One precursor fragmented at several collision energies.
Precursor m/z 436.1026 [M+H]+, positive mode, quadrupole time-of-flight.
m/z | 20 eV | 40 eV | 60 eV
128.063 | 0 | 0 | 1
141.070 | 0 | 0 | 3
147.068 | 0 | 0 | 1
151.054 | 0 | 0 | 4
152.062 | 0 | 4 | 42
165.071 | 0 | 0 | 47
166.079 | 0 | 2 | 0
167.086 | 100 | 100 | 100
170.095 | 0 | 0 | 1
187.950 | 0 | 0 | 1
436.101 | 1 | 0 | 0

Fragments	167.086 C13H11+, 165.071 C13H9+
Formula	C23H22BrN3O
Smiles	O=C(c1cncc(Br)c1)N1CCN(C(c2ccccc2)c2ccccc2)CC1
